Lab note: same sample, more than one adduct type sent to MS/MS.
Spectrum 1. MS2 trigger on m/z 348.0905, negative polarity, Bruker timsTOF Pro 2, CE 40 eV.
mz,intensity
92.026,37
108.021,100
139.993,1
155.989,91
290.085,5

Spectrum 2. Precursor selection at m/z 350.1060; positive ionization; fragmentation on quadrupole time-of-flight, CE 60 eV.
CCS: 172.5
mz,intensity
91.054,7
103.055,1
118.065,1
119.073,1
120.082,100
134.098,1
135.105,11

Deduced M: 349.0978 from 348.0905 as [M-H]-; 349.0987 from 350.1060 as [M+H]+.
- Based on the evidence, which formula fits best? C17H19NO5S
- Determine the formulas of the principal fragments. from the [M+H]+ precursor, 135.105 C9H13N+, 120.082 C8H10N+, 91.054 C7H7+
- Structure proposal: CCc1ccccc1N(C)S(=O)(=O)c1ccc(OCC(=O)O)cc1
- Chemical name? 2-{4-[(2-ethylphenyl)(methyl)sulfamoyl]phenoxy}acetic acid
